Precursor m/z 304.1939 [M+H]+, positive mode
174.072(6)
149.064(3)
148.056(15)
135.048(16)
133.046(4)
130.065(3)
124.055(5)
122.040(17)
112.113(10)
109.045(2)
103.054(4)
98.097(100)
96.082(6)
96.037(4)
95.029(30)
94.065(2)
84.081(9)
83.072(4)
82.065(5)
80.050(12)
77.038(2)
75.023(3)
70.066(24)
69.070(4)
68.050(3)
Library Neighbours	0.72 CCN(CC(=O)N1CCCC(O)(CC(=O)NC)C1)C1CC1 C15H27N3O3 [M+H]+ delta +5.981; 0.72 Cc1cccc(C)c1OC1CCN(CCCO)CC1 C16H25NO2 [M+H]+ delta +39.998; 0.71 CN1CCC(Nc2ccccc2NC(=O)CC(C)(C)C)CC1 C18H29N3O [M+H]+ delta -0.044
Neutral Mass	303.1859
Candidate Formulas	C15H29NO3S (-0.6 ppm), C16H22FN5 (+2.3 ppm), C13H26FN5S (-8.8 ppm); 8 CHNOPSFCl formulas within 10 ppm
Formula	C16H22FN5
Fragments	98.097 C6H12N+, 95.029 C6H4F+, 70.066 C4H8N+
Smiles	CC1CC(NCc2cn(-c3ccc(F)cc3)nn2)CCN1C
Instrument	Bruker timsTOF Pro 2
Collision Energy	60 eV
Ccs	174.3
